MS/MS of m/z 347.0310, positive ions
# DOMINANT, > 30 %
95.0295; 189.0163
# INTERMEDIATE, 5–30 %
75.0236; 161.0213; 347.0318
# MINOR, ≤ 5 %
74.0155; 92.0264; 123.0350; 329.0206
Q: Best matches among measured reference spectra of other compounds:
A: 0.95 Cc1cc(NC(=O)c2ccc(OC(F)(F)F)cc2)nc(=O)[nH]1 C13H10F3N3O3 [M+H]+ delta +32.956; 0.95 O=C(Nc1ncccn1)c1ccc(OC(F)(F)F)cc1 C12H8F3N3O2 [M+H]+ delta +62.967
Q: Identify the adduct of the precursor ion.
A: [M+H]+
Q: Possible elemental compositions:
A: C13H9F3N2O4S (+0.6 ppm), C8H10ClF3N6O2S (+3.1 ppm), C16H8F2N2O3S (+3.9 ppm), C7H10Cl2F2N8O2 (-10.0 ppm); 140 CHNOPSFCl formulas within 10 ppm
Q: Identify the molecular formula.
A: C13H9F3N2O4S
Q: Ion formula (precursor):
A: C13H10F3N2O4S+
Q: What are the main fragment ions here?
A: 189.0163 C8H4F3O2+, 161.0213 C7H4F3O+
Q: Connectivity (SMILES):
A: COC(=O)c1cnc(NC(=O)c2ccc(OC(F)(F)F)cc2)s1
Q: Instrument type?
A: Bruker timsTOF Pro 2
Q: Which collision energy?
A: stepped 20/40/60 eV
Q: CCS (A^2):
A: 174.9
